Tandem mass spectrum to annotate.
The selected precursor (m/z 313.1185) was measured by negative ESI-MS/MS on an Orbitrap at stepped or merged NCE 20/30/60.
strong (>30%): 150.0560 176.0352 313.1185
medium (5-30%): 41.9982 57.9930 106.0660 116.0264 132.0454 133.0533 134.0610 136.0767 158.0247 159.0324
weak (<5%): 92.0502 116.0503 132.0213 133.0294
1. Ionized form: [M-H]-
2. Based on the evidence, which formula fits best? C17H18N2O4
3. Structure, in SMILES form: O=C(NO)c1ccc(CC(=O)N(CCO)c2ccccc2)cc1
4. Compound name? HPOB
